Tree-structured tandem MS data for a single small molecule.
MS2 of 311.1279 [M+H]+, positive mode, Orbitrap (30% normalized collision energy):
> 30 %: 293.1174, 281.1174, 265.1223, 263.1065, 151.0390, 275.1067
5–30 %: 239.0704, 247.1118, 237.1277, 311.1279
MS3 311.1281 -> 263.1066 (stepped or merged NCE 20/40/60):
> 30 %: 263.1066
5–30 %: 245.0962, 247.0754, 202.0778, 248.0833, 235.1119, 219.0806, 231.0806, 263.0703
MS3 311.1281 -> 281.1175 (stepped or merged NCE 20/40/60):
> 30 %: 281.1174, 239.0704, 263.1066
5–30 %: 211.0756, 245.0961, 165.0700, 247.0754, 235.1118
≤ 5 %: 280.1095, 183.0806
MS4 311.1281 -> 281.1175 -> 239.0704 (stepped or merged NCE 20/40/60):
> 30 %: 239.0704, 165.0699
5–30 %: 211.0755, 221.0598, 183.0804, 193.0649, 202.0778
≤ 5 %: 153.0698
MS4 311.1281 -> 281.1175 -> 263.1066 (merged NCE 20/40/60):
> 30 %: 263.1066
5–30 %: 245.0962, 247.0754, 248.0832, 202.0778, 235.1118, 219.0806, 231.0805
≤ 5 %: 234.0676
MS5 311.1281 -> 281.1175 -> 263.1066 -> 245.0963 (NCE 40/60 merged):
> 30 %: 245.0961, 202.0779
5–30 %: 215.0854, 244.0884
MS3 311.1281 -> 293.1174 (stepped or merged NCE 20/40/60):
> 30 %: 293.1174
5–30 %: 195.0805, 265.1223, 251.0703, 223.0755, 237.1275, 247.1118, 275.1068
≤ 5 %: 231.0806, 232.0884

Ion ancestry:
C19H19O4+ -(CH4O2)-> C18H15O2+
C19H19O4+ -(CH2O)-> C18H17O3+ -(C3H6)-> C15H11O3+
C19H19O4+ -(CH2O)-> C18H17O3+ -(H2O)-> C18H15O2+ -(H2O)-> C18H13O+
C19H19O4+ -(H2O)-> C19H17O3+
Give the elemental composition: C19H18O4. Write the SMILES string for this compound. CC1Cc2ccc3c(c2C(O)C1)C(=O)c1cccc(O)c1C3O.
